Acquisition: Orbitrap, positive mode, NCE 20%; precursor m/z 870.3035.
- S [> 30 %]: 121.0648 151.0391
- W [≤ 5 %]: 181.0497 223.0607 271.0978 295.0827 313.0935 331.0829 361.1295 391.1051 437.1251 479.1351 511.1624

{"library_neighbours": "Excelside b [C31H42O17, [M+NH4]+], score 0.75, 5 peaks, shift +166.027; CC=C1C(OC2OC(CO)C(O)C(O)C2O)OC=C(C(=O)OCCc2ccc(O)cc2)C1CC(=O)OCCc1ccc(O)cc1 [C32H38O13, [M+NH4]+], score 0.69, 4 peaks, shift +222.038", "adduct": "[M+NH4]+", "formula": "C39H48O21", "groups": "ester; phenol; alcohol; methoxy; glycoside; benzene ring", "smiles": "C1(CC(=O)OCCc2ccc(O)cc2)C(C(=O)OC)=COC(OC2OC(CO)C(O)C(O)C2O)C1=CCOC(=O)c1ccc(OC2OC(CO)C(O)C(O)C2O)c(OC)c1"}
